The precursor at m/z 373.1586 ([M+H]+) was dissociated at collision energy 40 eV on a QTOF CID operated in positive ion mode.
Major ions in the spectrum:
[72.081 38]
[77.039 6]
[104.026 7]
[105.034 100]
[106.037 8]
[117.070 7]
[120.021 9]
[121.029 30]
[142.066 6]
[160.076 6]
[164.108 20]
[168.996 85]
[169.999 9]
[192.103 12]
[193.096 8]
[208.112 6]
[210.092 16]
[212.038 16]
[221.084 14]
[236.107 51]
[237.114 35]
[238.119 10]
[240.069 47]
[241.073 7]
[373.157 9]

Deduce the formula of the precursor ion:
C20H25N2O3S+
What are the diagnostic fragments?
105.034 = benzoyl
Give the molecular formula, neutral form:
C20H24N2O3S
Substructure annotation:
amide, sulfonamide, benzene ring
Structure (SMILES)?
c1cc(C(=O)N2CCc3ccccc3C2)cc(S(=O)(=O)N(CC)CC)c1
